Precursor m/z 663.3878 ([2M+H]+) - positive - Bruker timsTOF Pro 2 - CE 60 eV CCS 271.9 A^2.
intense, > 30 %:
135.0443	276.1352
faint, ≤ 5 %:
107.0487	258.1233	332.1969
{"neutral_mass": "331.1896", "formula": "C18H25N3O3", "smiles": "CC(C)(C)OC(=O)c1ccc(CNc2nnc(C(C)(C)C)o2)cc1"}
